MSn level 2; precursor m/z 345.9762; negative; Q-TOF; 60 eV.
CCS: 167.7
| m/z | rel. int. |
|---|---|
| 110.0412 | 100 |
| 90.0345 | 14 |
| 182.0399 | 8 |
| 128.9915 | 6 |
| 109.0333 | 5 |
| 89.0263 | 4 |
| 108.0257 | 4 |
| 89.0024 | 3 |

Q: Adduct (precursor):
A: [M-H]-
Q: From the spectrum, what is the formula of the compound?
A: C13H8ClF2NO4S
Q: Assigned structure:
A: O=C(O)c1cc(NS(=O)(=O)c2cc(F)cc(Cl)c2)ccc1F
Q: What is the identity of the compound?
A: 5-(3-chloro-5-fluorobenzenesulfonamido)-2-fluorobenzoic acid
